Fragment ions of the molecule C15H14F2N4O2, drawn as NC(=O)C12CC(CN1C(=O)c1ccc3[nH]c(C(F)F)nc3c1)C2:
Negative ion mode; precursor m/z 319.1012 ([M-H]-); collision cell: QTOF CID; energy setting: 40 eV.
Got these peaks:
127.030 27 C8H3N2-
146.028 8 C8H3FN2-
147.037 36 C8H4FN2-
166.035 100 C8H4F2N2-
167.042 51 C8H5F2N2-
172.032 15 C9H3FN3-
180.050 32
192.038 60 C9H4F2N3-
206.054 30 C10H6F2N3-
210.049 8 C9H6F2N3O-
211.032 23
214.042 10 C11H5FN3O-
234.049 43 C11H6F2N3O-
254.073 6 C14H9FN3O-
256.089 35 C14H11FN3O-
260.064 7 C13H8F2N3O-
264.057 8 C15H7FN3O-
276.096 25 C14H12F2N3O-
277.055 12 C12H7F2N4O2-
319.101 9 C15H13F2N4O2-
CCS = 174.3
